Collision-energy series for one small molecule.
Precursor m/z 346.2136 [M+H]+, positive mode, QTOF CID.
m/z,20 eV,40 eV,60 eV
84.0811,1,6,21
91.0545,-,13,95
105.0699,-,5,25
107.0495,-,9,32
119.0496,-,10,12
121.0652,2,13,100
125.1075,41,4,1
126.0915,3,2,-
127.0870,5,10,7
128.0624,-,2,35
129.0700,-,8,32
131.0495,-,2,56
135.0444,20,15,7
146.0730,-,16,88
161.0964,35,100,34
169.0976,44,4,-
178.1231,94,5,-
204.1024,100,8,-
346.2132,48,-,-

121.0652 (C8H9O+) becomes the base peak at high energy, while 204.1024 (C12H14NO2+) holds that role at low energy.
{"fragments": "204.1024 C12H14NO2+; 178.1231 C11H16NO+; 169.0976 C8H13N2O2+; 161.0964 C11H13O+; 131.0495 C9H7O+; 129.0700 C10H9+; 128.0624 C10H8+; 125.1075 C7H13N2+", "formula": "C19H27N3O3", "smiles": "C1CN(C(C)=O)CCC1NC(=O)N1CCC(c2ccc(OC)cc2)C1"}
